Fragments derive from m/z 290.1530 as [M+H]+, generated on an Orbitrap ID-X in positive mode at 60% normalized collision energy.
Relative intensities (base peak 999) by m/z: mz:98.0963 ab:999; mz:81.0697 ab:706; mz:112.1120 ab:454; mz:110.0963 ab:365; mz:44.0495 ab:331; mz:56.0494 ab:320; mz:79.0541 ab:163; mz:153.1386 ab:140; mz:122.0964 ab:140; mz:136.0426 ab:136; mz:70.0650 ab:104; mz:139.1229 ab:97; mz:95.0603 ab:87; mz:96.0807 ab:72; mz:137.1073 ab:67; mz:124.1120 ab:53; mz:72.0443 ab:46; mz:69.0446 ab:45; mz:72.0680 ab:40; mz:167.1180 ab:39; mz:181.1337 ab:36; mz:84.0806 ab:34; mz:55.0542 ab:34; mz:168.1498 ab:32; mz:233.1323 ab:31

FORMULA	C12H23N3O3S
GROUPS	lactam; tertiary amine; sulfonamide; piperazine
SMILES	CCS(=O)(=O)NCCN1CC(=O)NC2CCCCC21
